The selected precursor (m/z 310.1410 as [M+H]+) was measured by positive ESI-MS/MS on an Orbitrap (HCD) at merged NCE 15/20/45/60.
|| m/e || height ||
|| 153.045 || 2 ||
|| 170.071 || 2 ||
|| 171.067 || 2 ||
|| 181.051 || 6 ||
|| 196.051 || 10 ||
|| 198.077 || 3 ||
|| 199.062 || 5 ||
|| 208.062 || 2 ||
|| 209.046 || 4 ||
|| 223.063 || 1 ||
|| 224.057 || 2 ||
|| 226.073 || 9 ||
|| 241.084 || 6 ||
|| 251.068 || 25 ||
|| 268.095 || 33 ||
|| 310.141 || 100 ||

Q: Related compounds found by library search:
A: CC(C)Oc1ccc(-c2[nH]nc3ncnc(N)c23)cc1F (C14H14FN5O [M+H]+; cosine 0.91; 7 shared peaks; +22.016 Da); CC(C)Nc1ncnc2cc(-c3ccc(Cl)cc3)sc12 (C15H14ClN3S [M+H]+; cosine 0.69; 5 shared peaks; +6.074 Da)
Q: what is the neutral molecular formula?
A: C15H15N7O
Q: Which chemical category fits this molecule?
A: Benzoxazoles
Q: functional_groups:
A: benzene ring; pyrazole; pyrimidine
Q: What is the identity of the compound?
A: Sapanisertib
Q: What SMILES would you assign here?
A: n1c(N)oc2ccc(-c3nn(C(C)C)c4ncnc(N)c34)cc12
